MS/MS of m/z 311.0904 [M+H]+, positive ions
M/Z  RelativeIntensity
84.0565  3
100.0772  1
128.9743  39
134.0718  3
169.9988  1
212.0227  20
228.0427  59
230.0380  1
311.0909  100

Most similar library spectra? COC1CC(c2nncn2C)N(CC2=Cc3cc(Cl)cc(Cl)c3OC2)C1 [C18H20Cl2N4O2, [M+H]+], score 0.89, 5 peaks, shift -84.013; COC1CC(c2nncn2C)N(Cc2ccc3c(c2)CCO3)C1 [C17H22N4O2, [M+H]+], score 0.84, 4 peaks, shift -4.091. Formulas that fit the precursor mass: C13H15ClN4O3 (-0.5 ppm), C12H19ClO7 (+3.8 ppm), C12H20Cl2N2O3 (-6.4 ppm), C9H11ClN10O (+8.2 ppm), C6H17F3N6OS2 (-8.4 ppm); 66 CHNOPSFCl formulas within 10 ppm. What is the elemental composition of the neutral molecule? C13H15ClN4O3. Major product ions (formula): 228.0427 C10H11ClNO3+, 128.9743 C5H2ClO2+, 84.0565 C3H6N3+. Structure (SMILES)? COC1CC(c2nncn2C)N(C(=O)c2ccoc2Cl)C1. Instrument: Bruker timsTOF Pro 2. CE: 20 eV. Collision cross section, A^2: 166.3.
